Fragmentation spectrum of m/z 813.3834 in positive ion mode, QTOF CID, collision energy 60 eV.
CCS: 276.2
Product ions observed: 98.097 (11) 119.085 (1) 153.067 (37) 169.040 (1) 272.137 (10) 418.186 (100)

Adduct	[2M+Na]+
Formula	C21H25N5O3
Smiles	Cc1noc(CCCC(=O)N2CCCCCC2c2noc(-c3ccccc3)n2)n1
